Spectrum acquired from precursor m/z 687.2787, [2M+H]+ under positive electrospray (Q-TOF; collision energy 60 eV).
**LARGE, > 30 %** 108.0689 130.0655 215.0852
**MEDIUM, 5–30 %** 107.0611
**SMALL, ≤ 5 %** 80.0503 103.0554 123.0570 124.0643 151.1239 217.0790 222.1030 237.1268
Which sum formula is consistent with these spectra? C18H21N3O2S. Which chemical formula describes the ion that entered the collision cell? C36H43N6O4S2+. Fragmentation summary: 222.1030 C14H12N3+, 130.0655 C9H8N+, 108.0689 C6H8N2+, 107.0611 C6H7N2+, 103.0554 C8H7+. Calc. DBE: 10. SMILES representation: CCCS(=O)(=O)Nc1cccc(NC(C)c2cccc(C#N)c2)c1.
